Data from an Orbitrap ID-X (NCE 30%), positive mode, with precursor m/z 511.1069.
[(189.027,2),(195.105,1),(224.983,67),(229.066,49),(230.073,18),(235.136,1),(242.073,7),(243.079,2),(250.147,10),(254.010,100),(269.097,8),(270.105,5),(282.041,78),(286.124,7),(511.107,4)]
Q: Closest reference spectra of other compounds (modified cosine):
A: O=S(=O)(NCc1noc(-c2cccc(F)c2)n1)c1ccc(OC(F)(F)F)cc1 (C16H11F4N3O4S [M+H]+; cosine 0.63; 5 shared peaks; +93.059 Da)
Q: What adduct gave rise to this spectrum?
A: [M+H]+
Q: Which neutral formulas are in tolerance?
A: C17H16F2N10O5S (+0.5 ppm), C24H22ClF3N2O3S (+0.9 ppm), C21H21Cl2FN6O4 (+2.1 ppm), C21H24Cl2N6O3S (-2.2 ppm); 298 CHNOPSFCl formulas within 5 ppm
Q: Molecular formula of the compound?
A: C24H22ClF3N2O3S
Q: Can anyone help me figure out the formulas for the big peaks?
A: 282.041 C10H11F3NO3S+, 270.105 C17H17ClN+, 254.010 C8H7F3NO3S+, 250.147 C17H18N2+, 242.073 C15H13ClN+, 230.073 C14H13ClN+, 224.983 C7H4F3O3S+
Q: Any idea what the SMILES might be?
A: O=S(=O)(NCCCN1c2ccccc2CCc2ccc(Cl)cc21)c1ccc(OC(F)(F)F)cc1
Q: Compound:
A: RTC-5
